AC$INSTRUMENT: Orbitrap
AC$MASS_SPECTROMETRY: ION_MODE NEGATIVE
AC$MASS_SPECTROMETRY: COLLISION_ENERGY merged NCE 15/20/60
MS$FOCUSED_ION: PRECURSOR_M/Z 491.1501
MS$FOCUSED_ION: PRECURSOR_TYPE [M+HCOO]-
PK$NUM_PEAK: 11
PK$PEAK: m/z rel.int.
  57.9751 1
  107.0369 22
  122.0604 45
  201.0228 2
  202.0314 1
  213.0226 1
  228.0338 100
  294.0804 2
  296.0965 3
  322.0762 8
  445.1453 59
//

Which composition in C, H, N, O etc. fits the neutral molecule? C23H22N6O2S. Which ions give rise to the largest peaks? 445.1453 C23H21N6O2S-; 322.0762 C16H12N5OS-. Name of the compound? N-(3-METHOXYPHENYL)-1-[5-(PYRIMIDIN-5-YL)-[1,3]THIAZOLO[5,4-B]PYRIDIN-2-YL]PIPERIDINE-4-CARBOXAMIDE. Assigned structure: COc1cccc(NC(=O)C2CCN(c3nc4ccc(-c5cncnc5)nc4s3)CC2)c1.
